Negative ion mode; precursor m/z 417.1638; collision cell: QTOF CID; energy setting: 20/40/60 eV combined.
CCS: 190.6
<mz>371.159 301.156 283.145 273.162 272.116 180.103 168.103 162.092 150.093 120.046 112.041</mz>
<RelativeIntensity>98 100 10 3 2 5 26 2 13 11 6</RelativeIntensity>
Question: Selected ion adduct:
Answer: [M+HCOO]-
Question: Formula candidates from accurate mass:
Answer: C16H20N8O3 (-0.6 ppm), C18H23F3N2O3 (-1.3 ppm), C15H25ClN6O3 (-5.6 ppm), C11H26FN6O5P (-8.2 ppm); 80 CHNOPSFCl formulas within 10 ppm
Question: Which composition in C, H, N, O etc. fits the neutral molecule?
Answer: C18H23F3N2O3
Question: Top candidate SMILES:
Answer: CCC(NC(=O)C1CCCN(C(=O)c2ccccc2)C1)C(O)C(F)(F)F
